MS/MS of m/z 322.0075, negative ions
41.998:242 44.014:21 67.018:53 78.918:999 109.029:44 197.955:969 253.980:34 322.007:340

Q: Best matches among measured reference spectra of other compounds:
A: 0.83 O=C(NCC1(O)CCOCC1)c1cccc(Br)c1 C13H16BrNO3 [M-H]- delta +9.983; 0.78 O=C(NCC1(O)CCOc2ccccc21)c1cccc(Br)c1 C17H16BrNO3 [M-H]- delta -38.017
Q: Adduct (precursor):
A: [M-H]-
Q: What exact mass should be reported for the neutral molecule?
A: 323.0157
Q: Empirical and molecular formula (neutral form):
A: C14H14BrNO3
Q: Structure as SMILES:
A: O=C(NCCC(O)c1ccoc1)c1cccc(Br)c1
Q: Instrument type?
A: Orbitrap ID-X
Q: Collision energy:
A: NCE 20/30/60 merged
